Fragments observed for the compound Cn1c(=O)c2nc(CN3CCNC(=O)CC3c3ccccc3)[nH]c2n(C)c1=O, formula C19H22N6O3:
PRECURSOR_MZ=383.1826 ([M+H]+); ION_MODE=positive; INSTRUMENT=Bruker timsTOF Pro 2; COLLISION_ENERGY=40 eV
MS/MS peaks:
86.0615 39
87.0565 2
103.0550 8
106.0657 9
108.0568 4
131.0499 42
132.0813 2
136.0512 23
149.1076 4
174.0924 100
191.1188 10
193.0726 94
CCS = 184.8
